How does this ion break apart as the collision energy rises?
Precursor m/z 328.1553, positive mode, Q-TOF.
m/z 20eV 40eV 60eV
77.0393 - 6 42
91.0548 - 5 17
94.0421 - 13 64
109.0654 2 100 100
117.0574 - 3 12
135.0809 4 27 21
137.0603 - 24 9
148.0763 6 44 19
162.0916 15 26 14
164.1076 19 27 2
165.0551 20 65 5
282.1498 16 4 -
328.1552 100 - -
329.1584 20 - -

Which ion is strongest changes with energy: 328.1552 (C19H22NO4+) at the low end, 109.0654 (C7H9O+) at the high end.
{"adduct": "[M+H]+", "fragments": "282.1498 C18H20NO2+; 165.0551 C9H9O3+; 164.1076 C10H14NO+; 162.0916 C10H12NO+; 148.0763 C9H10NO+; 137.0603 C8H9O2+; 135.0809 C9H11O+; 117.0574 C8H7N+", "formula": "C19H21NO4", "smiles": "COc1cccc(C(C(=O)O)N2CCc3cc(OC)ccc3C2)c1"}
